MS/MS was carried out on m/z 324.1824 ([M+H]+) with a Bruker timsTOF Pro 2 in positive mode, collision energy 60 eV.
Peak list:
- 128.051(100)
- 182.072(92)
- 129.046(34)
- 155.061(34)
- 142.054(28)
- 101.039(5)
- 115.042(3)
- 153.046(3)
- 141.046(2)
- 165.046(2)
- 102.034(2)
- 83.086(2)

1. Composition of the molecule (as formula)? C18H21N5O
2. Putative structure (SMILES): N#Cc1cccc(-c2c[nH]c(CNC(=O)NC3CCCCC3)n2)c1
